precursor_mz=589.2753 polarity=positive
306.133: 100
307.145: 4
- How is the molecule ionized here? [2M+Na]+
- State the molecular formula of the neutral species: C15H17N5O
- Report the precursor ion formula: C30H34N10NaO2+
- Instrument: Bruker timsTOF Pro 2
- Energy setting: 20 eV
- Collision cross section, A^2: 227.8
